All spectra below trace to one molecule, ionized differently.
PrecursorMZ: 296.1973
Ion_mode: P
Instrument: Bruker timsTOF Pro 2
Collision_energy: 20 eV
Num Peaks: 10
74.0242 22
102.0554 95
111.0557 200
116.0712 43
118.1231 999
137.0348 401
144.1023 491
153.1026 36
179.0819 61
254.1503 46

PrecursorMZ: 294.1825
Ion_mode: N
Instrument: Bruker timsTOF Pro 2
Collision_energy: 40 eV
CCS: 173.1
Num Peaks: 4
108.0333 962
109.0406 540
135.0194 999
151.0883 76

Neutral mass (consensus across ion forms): 295.1900 from 296.1973 as [M+H]+; 295.1898 from 294.1825 as [M-H]-
From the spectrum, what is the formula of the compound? C15H25N3O3
Assign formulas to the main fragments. from the [M-H]- precursor, 151.0883 C8H11N2O-, 135.0194 C6H3N2O2-, 109.0406 C5H5N2O-, 108.0333 C5H4N2O-
Which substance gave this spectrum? 3-(3-hydroxypropyl)-3-(propan-2-yl)-1-[2-(propan-2-yloxy)pyridin-3-yl]urea
2D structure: CC(C)Oc1ncccc1NC(=O)N(CCCO)C(C)C
